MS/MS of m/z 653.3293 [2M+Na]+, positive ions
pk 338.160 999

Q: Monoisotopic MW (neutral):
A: 315.1695
Q: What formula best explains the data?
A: C16H21N5O2
Q: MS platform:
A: Bruker timsTOF Pro 2
Q: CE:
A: 40 eV
Q: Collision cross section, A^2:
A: 246.6
